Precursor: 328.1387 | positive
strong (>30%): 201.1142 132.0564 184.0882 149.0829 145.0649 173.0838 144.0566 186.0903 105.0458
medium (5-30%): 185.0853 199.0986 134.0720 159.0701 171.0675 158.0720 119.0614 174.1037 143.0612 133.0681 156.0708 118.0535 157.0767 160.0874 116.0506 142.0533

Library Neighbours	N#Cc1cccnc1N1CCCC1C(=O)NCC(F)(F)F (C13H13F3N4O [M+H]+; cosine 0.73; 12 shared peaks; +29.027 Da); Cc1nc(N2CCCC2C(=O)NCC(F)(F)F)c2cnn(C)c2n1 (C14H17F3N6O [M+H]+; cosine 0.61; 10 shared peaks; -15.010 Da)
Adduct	[M+H]+
Candidate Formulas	C10H22ClN5O5 (+1.5 ppm), C14H16F3N5O (+2.2 ppm), C19H21NO2S (+6.5 ppm); 39 CHNOPSFCl formulas within 10 ppm
Formula	C14H16F3N5O
Groups	amide; nitrile; pyrrolidine; trifluoromethyl
Smiles	FC(F)(F)CNC(=O)C1CCCN1c1nnc(C)c(C)c1C#N
Name	1-(4-cyano-5,6-dimethylpyridazin-3-yl)-N-(2,2,2-trifluoroethyl)pyrrolidine-2-carboxamide
Instrument	Bruker timsTOF Pro 2
Collision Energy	60 eV
Ccs	170.4
